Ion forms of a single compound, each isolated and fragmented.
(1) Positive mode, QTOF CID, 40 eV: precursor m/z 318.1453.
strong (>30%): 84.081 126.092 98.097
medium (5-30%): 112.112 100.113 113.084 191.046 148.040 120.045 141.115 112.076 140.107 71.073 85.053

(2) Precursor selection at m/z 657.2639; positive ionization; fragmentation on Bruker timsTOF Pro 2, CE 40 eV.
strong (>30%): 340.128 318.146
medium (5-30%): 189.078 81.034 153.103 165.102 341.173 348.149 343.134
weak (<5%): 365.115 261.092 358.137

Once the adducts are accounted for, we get 317.1380 from 318.1453 as [M+H]+; 317.1373 from 657.2639 as [2M+Na]+.
Formula: C16H19N3O4
Fragments: from the [M+H]+ precursor, 126.092 C7H12NO+, 112.112 C7H14N+, 100.113 C6H14N+, 98.097 C6H12N+, 84.081 C5H10N+
Smiles: CC1CCN(C(=O)COc2ccc3oc(C(N)=O)nc3c2)CC1
